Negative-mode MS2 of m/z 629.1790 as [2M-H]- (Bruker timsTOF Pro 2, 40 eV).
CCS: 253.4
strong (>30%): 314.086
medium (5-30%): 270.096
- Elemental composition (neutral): C17H17NO3S
- Give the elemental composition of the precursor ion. C34H33N2O6S2-
- Give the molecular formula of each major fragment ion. 314.086 C17H16NO3S-; 270.096 C16H16NOS-
- Degrees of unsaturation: 10
- In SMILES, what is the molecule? O=C(CCc1cccs1)Nc1ccc(C2CC2C(=O)O)cc1
